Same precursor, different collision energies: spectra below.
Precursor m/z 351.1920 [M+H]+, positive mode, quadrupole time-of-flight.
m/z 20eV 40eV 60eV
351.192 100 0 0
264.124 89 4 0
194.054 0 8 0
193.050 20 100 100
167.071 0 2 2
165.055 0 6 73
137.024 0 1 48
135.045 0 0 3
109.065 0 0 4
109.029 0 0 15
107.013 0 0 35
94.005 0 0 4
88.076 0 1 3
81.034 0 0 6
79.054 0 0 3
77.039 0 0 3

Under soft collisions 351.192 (C18H27N2O5+) leads; under hard collisions 193.050 (C10H9O4+) leads.
1. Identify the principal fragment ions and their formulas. 264.124 C14H18NO4+, 193.050 C10H9O4+, 165.055 C9H9O3+, 137.024 C7H5O3+, 109.029 C6H5O2+, 107.013 C6H3O2+
2. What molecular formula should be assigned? C18H26N2O5
3. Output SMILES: COc1cc(C(=O)NCC(C)(C)N2CCOCC2)cc2c1OCCO2
